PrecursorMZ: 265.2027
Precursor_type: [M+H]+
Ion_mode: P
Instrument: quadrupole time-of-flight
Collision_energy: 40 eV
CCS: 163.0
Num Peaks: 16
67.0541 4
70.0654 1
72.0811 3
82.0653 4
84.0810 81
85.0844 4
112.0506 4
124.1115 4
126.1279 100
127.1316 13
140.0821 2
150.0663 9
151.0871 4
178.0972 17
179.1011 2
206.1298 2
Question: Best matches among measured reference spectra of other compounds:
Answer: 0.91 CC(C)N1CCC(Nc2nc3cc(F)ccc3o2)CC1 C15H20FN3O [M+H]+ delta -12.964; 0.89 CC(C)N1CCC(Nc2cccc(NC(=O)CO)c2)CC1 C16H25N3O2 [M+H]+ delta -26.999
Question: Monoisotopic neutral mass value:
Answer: 264.1950
Question: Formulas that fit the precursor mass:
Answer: C14H24N4O (+1.6 ppm), C12H29N2O2P (-4.7 ppm), C7H21FN10 (+7.4 ppm); 6 CHNOPSFCl formulas within 10 ppm
Question: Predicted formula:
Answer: C14H24N4O
Question: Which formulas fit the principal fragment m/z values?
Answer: 178.0972 C9H12N3O+; 150.0663 C7H8N3O+; 126.1279 C8H16N+; 112.0506 C4H6N3O+; 84.0810 C5H10N+
Question: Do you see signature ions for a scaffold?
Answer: 84.0810 = tetrahydropyridinium (piperidine type)
Question: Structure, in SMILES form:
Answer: CCOc1cc(NC2CCN(C(C)C)CC2)ncn1
